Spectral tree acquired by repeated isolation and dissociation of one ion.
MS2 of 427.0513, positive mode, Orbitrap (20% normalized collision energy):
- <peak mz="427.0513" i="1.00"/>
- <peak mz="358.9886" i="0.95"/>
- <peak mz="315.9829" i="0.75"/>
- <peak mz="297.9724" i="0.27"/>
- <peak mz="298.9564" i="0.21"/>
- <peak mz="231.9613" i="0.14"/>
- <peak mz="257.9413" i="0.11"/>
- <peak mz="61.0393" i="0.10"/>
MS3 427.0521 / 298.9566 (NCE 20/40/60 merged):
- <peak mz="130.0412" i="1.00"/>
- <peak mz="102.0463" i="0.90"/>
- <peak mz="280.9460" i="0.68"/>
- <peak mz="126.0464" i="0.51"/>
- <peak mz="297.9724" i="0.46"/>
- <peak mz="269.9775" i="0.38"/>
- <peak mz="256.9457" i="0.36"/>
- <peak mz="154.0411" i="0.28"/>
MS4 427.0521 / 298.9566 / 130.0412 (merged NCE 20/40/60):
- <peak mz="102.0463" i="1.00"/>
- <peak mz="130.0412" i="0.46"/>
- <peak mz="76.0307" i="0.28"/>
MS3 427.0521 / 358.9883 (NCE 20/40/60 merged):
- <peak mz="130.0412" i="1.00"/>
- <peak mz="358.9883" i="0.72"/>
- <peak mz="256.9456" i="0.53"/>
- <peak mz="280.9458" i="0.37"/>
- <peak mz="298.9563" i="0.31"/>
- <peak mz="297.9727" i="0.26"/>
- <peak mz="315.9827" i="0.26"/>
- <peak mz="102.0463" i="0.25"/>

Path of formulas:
C17H20IN2O3+, minus C6H12N2O gives C11H8IO2+
C17H20IN2O3+, minus C5H8 gives C12H12IN2O3+
ADDUCT: [M+H]+
FORMULA: C17H19IN2O3
SMILES: CC1=C(C(=O)OC2CCCC2)C(c2cccc(I)c2)NC(=O)N1
